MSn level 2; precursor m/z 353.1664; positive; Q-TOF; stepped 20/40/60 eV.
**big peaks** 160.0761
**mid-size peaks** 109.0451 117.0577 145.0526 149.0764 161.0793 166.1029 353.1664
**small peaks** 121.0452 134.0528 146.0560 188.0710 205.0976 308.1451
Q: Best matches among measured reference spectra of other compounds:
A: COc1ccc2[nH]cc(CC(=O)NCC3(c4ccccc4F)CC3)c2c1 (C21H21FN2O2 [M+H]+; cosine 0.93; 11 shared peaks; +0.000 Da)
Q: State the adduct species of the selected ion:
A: [M+H]+
Q: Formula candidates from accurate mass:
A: C21H21FN2O2 (+1.2 ppm), C19H26FO3P (-3.5 ppm), C21H24N2OS (-5.1 ppm); 59 CHNOPSFCl formulas within 10 ppm
Q: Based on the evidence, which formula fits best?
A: C21H21FN2O2
Q: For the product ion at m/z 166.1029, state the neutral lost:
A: C11H9NO2
Q: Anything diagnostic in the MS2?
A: 109.0451 = fluorobenzyl
Q: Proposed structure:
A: O=C(Cc1c[nH]c2ccc(OC)cc12)NCC1(c2cccc(F)c2)CC1
